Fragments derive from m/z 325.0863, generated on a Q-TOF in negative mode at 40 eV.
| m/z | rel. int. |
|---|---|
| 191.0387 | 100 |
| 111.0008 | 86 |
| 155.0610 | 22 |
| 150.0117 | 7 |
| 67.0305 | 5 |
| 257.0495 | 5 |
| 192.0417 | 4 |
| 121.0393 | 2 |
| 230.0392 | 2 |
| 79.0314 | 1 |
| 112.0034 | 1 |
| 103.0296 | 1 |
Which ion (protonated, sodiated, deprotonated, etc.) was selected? [M-H]-
Predicted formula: C17H15ClN4O
Report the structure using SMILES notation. c1nccn1C(CNC(=O)c1ccncc1)c1ccc(Cl)cc1
